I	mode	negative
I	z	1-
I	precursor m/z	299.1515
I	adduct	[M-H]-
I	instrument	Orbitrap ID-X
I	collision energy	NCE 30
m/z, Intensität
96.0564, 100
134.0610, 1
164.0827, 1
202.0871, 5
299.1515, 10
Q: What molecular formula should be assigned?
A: C16H20N4O2
Q: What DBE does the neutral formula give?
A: 9
Q: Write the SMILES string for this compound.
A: CC(=O)c1cccc(NC(=O)CC(C)n2nc(C)nc2C)c1
